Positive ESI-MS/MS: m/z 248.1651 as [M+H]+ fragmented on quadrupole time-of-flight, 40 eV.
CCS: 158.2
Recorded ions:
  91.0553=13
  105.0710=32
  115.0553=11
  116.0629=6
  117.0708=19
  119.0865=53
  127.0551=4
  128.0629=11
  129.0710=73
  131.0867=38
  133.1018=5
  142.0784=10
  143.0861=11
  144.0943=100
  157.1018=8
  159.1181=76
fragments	159.1181 C12H15+; 144.0943 C11H12+; 131.0867 C10H11+; 129.0710 C10H9+; 119.0865 C9H11+
formula	C15H21NO2
smiles	Cc1ccc(C2CCCN2CCC(=O)O)cc1C
